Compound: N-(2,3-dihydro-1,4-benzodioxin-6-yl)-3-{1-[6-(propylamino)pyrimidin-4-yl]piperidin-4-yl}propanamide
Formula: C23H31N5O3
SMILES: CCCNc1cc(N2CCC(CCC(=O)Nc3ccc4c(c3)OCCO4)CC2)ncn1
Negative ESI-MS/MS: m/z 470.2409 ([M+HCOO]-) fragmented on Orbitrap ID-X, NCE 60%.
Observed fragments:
# | Mass | Rel. Int. | annotation
1 | 44.998 | 100 | 
2 | 122.024 | 10 | 
3 | 149.011 | 24 | 
4 | 151.098 | 10 | 
5 | 396.203 | 11 | C21H26N5O3-
